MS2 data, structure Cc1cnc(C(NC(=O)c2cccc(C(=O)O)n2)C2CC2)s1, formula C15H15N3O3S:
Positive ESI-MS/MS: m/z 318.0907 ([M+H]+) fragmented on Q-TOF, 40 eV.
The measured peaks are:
152.053|100%;150.038|67%;137.030|52%;119.073|5%;118.066|3%;112.022|10%;73.011|3%
